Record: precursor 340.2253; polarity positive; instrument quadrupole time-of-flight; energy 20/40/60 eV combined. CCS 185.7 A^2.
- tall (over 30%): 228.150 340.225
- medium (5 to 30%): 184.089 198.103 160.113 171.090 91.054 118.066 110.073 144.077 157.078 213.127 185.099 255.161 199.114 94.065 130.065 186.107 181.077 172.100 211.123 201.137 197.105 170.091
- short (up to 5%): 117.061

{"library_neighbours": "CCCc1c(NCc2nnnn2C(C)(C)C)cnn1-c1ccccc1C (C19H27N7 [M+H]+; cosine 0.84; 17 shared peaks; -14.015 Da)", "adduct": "[M+H]+", "candidate_formulas": "C17H29F4NO (-1.5 ppm), C20H28F3N (+1.9 ppm), C18H25N7 (+2.6 ppm), C15H29N7S (-7.3 ppm), C17H32F3NS (-8.1 ppm); 24 CHNOPSFCl formulas within 10 ppm", "formula": "C18H25N7", "smiles": "CCCc1c(NCc2nnnn2C(C)C)cnn1-c1ccccc1C"}
